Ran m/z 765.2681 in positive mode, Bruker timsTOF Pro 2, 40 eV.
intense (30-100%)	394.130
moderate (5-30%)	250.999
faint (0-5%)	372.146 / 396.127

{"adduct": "[2M+Na]+", "formula": "C17H25NO6S"}
